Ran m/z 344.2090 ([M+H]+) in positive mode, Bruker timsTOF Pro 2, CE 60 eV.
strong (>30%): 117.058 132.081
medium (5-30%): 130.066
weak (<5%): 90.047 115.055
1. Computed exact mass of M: 343.2008
2. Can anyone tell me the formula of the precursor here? C18H26N5O2+
3. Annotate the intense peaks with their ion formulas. 132.081 C9H10N+; 130.066 C9H8N+; 117.058 C8H7N+; 115.055 C9H7+
4. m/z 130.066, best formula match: C9H8N+
5. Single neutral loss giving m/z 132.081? C9H16N4O2
6. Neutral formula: C18H25N5O2
7. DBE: 9
8. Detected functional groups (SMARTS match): methoxy, urea, pyridine, pyrazole
9. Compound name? 3-[1-(2-methoxyethyl)-3,5-dimethyl-1H-pyrazol-4-yl]-1-[(8S)-5,6,7,8-tetrahydroquinolin-8-yl]urea
10. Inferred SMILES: COCCn1nc(C)c(NC(=O)NC2CCCc3cccnc32)c1C
